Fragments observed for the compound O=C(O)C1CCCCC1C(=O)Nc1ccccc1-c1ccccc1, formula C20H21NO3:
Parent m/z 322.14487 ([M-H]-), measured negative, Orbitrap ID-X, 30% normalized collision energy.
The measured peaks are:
109.06522 9 C7H9O-
153.05484 92 C8H9O3-
168.08086 100 C12H10N-
278.15402 4 C19H20NO-
304.13318 7 C20H18NO2-
322.14398 6 C20H20NO3-
